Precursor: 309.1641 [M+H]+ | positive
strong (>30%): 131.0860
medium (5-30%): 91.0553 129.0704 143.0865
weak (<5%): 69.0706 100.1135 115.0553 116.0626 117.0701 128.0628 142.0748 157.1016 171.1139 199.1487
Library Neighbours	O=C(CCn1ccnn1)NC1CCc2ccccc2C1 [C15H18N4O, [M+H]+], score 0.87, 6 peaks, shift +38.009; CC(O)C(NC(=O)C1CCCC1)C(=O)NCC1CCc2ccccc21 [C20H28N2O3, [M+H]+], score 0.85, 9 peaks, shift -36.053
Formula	C16H24N2O2S
Fragments	131.0860 C10H11+; 129.0704 C10H9+; 116.0626 C9H8+; 115.0553 C9H7+; 91.0553 C7H7+
Smiles	CC(C1CC1)N(C)S(=O)(=O)NC1CCc2ccccc2C1
Instrument	Bruker timsTOF Pro 2
Collision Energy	40 eV
Ccs	250.8
